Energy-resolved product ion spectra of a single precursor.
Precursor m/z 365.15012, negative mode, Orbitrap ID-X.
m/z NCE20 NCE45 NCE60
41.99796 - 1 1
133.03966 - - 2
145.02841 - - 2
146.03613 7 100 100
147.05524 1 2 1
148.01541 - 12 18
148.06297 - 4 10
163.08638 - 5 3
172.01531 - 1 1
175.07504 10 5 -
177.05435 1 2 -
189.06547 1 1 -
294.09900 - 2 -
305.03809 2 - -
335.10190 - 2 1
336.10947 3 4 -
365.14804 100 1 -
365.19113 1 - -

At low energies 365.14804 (C21H21N2O4-) dominates the spectrum; 146.03613 (C9H6O2-) does so at high energies.
adduct	[M-H]-
fragments	175.07504 C11H11O2-, 146.03613 C9H6O2-
formula	C21H22N2O4
name	5-ETHOXY-2-METHYL-N-[4-(N-METHYLACETAMIDO)PHENYL]-1-BENZOFURAN-3-CARBOXAMIDE
smiles	c1cc(NC(=O)c2c(C)oc3ccc(OCC)cc23)ccc1N(C)C(C)=O
